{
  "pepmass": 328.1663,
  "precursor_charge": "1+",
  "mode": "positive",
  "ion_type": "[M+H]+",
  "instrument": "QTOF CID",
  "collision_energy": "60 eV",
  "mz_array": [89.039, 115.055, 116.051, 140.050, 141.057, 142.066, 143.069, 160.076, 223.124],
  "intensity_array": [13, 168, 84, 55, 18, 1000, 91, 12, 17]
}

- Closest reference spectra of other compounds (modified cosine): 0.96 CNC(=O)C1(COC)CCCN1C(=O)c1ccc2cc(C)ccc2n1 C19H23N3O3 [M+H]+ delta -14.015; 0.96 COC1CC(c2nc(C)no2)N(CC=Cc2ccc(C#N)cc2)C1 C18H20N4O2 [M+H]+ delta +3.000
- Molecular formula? C18H21N3O3
- Neutral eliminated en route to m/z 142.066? C8H14N2O3
- Can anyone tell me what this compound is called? 2-(methoxymethyl)-1-(6-methylquinoline-2-carbonyl)pyrrolidine-2-carboxamide
- Structural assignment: C1CCN(C(=O)c2ccc3cc(C)ccc3n2)C1(COC)C(N)=O
